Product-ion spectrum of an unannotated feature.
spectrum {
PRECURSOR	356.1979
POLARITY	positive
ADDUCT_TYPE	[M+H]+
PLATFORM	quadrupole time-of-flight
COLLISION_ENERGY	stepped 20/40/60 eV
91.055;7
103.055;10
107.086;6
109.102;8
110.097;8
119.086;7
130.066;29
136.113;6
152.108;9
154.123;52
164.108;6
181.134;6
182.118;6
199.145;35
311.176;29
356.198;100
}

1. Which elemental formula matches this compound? C20H25N3O3
2. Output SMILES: N#Cc1ccc(CCC(=O)N2CCC(C3CCC(C(N)=O)O3)CC2)cc1
